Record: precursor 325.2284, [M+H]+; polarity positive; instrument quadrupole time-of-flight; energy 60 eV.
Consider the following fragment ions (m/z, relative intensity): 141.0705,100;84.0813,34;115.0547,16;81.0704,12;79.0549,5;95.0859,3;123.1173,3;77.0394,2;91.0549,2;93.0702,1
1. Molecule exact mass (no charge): 324.2202
2. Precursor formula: C21H29N2O+
3. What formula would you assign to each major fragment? 141.0705 C11H9+; 95.0859 C7H11+; 84.0813 C5H10N+; 81.0704 C6H9+; 79.0549 C6H7+
4. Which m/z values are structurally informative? 84.0813 = tetrahydropyridinium (piperidine type), 77.0394 = phenyl
5. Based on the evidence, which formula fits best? C21H28N2O
6. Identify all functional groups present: amide, secondary amine, benzene ring, piperidine
7. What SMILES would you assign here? CC1(C)CC(NC(=O)Cc2cccc3ccccc23)CC(C)(C)N1
